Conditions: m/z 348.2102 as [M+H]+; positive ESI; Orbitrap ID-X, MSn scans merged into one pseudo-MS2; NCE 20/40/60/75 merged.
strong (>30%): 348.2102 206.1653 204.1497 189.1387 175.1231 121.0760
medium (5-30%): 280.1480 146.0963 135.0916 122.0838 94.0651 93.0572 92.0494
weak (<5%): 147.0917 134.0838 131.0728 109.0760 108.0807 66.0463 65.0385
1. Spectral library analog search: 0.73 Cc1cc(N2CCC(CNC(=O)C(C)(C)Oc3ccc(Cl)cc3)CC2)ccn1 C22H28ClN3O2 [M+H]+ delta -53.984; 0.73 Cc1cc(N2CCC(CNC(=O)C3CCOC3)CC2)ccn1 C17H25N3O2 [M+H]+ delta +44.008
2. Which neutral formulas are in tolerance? C9H27F2N9OS (+0.5 ppm), C19H29N3OS (-0.6 ppm), C14H24F3N7 (-4.6 ppm); 14 CHNOPSFCl formulas within 5 ppm
3. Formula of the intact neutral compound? C19H29N3OS
4. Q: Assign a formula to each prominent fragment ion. 206.1653 C12H20N3+; 204.1497 C12H18N3+; 189.1387 C12H17N2+; 175.1231 C11H15N2+; 121.0760 C7H9N2+
5. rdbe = 7
6. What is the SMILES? Cc1cc(N2CCC(CNC(=O)CSC3CCCC3)CC2)ccn1
